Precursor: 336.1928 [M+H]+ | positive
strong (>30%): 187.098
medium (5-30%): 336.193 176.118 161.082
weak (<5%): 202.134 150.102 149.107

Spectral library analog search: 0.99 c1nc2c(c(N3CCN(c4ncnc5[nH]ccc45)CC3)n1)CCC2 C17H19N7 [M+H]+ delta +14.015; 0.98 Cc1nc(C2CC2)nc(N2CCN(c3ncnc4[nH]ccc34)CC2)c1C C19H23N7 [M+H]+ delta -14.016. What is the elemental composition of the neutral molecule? C18H21N7. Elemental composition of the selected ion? C18H22N7+. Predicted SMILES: Cc1nc(C2CC2)cc(N2CCN(c3nccn4nccc34)CC2)n1. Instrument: Orbitrap ID-X. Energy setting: 45% (normalized).
